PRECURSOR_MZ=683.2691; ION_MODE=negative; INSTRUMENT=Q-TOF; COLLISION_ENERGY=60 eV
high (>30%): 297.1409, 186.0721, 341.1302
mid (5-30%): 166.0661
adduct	[2M-H]-
formula	C19H19FN2O3
smiles	O=C(O)C1CCCN(C(=O)c2cc(C3CC3)nc3ccc(F)cc23)C1
